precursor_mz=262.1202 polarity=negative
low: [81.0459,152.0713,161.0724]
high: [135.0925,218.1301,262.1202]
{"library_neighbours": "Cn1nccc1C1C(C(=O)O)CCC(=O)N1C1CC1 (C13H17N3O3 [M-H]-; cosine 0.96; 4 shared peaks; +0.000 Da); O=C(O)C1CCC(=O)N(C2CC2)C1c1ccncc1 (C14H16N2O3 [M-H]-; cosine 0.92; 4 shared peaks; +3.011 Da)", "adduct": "[M-H]-", "formula": "C13H17N3O3", "neutral_losses": "CO2 (carbon dioxide) to 218.1301", "rdbe": "7", "groups": "carboxylic acid; lactam; imidazole", "name": "rac-(2R,3R)-1-cyclopropyl-2-(1-methyl-1H-imidazol-5-yl)-6-oxopiperidine-3-carboxylic acid", "smiles": "Cn1cncc1C1C(C(=O)O)CCC(=O)N1C1CC1", "instrument": "Bruker timsTOF Pro 2", "collision_energy": "20 eV", "ccs": "160.7"}
